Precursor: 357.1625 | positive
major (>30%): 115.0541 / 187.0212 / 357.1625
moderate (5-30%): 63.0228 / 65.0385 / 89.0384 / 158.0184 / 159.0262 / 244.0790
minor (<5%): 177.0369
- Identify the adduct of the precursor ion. [M+H]+
- What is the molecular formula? C20H24N2O2S
- Fragment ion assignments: 244.0790 C14H14NOS+; 187.0212 C11H7OS+; 159.0262 C10H7S+; 158.0184 C10H6S+; 89.0384 C7H5+; 65.0385 C5H5+; 63.0228 C5H3+
- Assigned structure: O=C(c1ccc(-c2ccsc2)cc1)N1CCCN(C2CCOC2)CC1
- Which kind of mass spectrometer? Orbitrap ID-X, MSn scans merged into one pseudo-MS2
- Which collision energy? merged NCE 20/40/45/60
